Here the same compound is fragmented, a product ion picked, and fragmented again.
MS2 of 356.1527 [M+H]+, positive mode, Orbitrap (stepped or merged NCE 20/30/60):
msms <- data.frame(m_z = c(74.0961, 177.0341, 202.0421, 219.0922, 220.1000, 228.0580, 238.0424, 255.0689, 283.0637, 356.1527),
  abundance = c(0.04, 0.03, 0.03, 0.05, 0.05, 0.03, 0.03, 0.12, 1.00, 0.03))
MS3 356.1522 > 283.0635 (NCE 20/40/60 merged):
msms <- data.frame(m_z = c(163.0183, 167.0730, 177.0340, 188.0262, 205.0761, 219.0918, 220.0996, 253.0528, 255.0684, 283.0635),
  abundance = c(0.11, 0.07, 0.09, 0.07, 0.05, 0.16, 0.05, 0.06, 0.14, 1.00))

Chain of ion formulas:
C20H23ClN3O+ -(C4H11N)-> C16H12ClN2O+
Formula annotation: C20H22ClN3O
Proper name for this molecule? amodiaquine
Q: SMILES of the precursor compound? CCN(CC)Cc1cc(Nc2ccnc3cc(Cl)ccc23)ccc1O
